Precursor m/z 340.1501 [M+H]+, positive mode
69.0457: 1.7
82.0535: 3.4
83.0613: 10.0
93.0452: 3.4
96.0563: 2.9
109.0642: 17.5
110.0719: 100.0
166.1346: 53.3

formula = C16H22FN3O2S
groups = sulfonamide; benzene ring; pyrazole; aryl fluoride
smiles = Cc1cc(F)cc(S(=O)(=O)Nc2cc(CC(C)(C)C)nn2C)c1
instrument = Bruker timsTOF Pro 2
collision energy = 60 eV
ccs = 179.8
